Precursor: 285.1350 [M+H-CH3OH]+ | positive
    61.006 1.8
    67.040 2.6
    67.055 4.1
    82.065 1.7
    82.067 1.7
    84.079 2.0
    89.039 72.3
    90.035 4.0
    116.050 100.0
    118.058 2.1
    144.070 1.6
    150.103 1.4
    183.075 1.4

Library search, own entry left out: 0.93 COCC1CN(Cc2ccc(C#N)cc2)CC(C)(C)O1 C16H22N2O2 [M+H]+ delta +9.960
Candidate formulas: C9H20N10OS (-0.9 ppm), C16H20N4O3 (+1.3 ppm), C11H23F3N4OS (-1.7 ppm), C16H20F4N2 (-7.3 ppm); 37 CHNOPSFCl formulas within 10 ppm
Proposed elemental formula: C16H20N4O3
Marker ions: 84.079 = tetrahydropyridinium (piperidine type)
Elucidated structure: O=C(OC)N1CCCC(NC(=O)NCc2ccc(C#N)cc2)C1
Instrument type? Bruker timsTOF Pro 2
Collision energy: 60 eV
CCS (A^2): 168.3
